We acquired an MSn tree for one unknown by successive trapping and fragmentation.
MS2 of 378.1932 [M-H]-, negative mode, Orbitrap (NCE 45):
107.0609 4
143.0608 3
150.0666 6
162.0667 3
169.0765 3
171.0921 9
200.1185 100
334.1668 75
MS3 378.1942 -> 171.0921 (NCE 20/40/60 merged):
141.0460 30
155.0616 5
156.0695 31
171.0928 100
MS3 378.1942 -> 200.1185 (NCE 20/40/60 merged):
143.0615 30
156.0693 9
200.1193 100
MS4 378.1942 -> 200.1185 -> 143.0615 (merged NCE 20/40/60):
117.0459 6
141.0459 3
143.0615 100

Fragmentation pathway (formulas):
C21H24N5O2- -(C10H13N3O2)-> C11H11N2-
C21H24N5O2- -(C9H10N2O2)-> C12H14N3- -(C3H7N)-> C9H7N2-
{"formula": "C21H25N5O2", "smiles": "CC1Cc2c(C(=O)N3CCC(c4c[nH]c5ncccc45)CC3)n[nH]c2C(C)O1"}
